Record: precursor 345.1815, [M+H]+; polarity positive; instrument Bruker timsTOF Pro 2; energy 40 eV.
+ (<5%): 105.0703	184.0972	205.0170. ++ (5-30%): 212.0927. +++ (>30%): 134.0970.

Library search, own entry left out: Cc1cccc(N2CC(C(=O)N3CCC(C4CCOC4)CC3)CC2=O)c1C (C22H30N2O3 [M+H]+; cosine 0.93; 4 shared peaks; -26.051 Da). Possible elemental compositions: C19H24N2O4 (+1.8 ppm), C15H31F2O2PS (-2.4 ppm), C15H30ClFO5 (-6.8 ppm); 52 CHNOPSFCl formulas within 10 ppm. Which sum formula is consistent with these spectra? C19H24N2O4. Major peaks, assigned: 212.0927 C10H14NO4+, 184.0972 C9H14NO3+, 134.0970 C9H12N+, 105.0703 C8H9+. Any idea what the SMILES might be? Cc1cccc(N2CC(C(=O)N3CCC(C(=O)O)CC3)CC2=O)c1C.
